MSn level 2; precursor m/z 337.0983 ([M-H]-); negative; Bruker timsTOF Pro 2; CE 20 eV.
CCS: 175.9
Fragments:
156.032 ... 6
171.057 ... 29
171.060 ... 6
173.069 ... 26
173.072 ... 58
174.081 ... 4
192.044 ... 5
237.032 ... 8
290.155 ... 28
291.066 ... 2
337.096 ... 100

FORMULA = C14H18N4O4S
NAME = (2R)-2-[N-methyl-1-(2-methoxyphenyl)-1H-pyrazole-4-sulfonamido]propanamide
SMILES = COc1ccccc1-n1cc(S(=O)(=O)N(C)C(C)C(N)=O)cn1
